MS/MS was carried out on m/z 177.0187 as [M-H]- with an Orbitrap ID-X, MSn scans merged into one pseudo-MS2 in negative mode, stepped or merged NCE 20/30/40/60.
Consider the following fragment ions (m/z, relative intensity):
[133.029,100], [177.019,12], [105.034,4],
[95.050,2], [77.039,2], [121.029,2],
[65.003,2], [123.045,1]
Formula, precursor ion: C9H5O4-. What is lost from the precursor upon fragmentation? CO2 (carbon dioxide) to 133.029. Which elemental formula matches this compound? C9H6O4. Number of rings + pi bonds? 7. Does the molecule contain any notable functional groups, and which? carboxylic acid; phenol; benzene ring; furan. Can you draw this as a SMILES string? O=C(O)c1cc(O)c2ccoc2c1.
